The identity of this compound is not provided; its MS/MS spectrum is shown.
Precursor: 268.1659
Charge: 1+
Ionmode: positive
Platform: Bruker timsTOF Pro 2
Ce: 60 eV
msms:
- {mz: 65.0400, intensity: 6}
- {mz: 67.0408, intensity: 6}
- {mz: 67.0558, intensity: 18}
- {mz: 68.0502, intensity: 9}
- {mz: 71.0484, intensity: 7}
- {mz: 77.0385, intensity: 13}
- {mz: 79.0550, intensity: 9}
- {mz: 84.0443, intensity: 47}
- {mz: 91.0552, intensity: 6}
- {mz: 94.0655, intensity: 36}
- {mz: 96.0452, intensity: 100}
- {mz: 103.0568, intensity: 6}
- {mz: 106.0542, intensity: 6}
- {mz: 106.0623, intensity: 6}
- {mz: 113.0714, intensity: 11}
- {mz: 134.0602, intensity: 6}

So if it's [M+H]+, the molecule itself is 268.1659 - 1.0073 = 267.1586 Da.
10 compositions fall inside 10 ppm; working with C13H21N3O3 (+1.2 ppm; RDBE 5).
Going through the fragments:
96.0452 C5H6NO+, loss of C8H16N2O2
94.0655 C6H8N+, loss of C7H14N2O3
84.0443 C4H6NO+, loss of C9H16N2O2
77.0385 C6H5+, loss of C7H17N3O3
67.0558 C5H7+, loss of C8H15N3O3
Structural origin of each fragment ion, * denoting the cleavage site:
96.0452 *Cc1cc(C)on1
84.0443 *c1cc(C)on1
Note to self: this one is Cc1cc(CNC(=O)NC(C)C2CCCCO2)no1, C13H21N3O3.
